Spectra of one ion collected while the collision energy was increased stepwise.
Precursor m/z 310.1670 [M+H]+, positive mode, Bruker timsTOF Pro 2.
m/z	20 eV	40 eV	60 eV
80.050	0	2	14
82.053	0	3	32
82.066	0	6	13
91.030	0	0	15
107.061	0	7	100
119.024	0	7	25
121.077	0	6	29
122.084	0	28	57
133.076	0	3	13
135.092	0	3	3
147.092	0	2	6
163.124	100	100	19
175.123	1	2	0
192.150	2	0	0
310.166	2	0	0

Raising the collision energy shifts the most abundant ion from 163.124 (C10H15N2+) to 107.061 (C6H7N2+).
1. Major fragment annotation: 163.124 C10H15N2+; 133.076 C8H9N2+; 122.084 C7H10N2+; 121.077 C7H9N2+; 119.024 C6H3N2O+; 107.061 C6H7N2+; 91.030 C5H3N2+; 82.066 C5H8N+
2. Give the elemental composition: C17H19N5O
3. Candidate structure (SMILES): CC1(C)CN(C(=O)c2ccc(C#N)[nH]2)C1c1nccn1C1CC1
